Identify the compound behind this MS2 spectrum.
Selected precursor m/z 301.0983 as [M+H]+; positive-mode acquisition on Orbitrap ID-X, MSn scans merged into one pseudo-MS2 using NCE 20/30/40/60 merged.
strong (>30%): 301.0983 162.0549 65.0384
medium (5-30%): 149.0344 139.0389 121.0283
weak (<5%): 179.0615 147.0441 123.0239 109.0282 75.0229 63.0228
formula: C16H13FN2O3
smiles: CC(=NNC(=O)c1cccc(F)c1)c1ccc2c(c1)OCO2
